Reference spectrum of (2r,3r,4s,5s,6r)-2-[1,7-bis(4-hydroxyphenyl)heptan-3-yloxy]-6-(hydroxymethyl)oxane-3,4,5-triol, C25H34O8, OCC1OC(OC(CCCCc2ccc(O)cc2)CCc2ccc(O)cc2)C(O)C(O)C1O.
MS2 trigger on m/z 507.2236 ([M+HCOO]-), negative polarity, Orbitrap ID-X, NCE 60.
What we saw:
55.019 5
59.014 28
71.014 15
73.029 6
83.014 6
85.030 11
101.024 11
113.025 4
121.066 8
177.092 13
191.108 6
299.164 100
